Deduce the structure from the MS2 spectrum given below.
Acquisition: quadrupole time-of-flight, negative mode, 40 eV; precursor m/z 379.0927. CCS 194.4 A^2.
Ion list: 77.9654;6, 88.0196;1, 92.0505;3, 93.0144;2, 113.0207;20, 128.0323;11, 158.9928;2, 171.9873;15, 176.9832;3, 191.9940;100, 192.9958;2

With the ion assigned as [M-H]-, the free molecule has mass 379.0927 + 1.0073 = 380.1000.
Of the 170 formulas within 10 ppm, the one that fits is C18H18F2N2O3S (-1.7 ppm, RDBE 10).
Taking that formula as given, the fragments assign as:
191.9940 C6H4F2NO2S-, loss of C12H13NO
171.9873 C6H3FNO2S-, loss of C12H14FNO
113.0207 C6H3F2-, loss of C12H14N2O3S
92.0505 C6H6N-, loss of C12H11F2NO3S
77.9654 NO2S-, loss of C18H17F2NO
Annotated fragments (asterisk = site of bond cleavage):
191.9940 *N(*)S(=O)(=O)c1cccc(F)c1F
113.0207 *c1cccc(F)c1F
92.0505 *Nc1ccccc1
The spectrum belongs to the C18H18F2N2O3S compound c1ccc(NC(=O)C2CCN(S(=O)(=O)c3cccc(F)c3F)CC2)cc1.
